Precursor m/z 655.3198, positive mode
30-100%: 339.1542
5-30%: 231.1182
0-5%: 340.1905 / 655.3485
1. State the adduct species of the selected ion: [2M+Na]+
2. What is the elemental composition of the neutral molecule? C15H20N6O2
3. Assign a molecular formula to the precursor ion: C30H40N12NaO4+
4. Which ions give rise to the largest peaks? 339.1542 C15H20N6NaO2+
5. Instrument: Bruker timsTOF Pro 2
6. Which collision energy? stepped 20/40/60 eV
7. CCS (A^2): 252.0
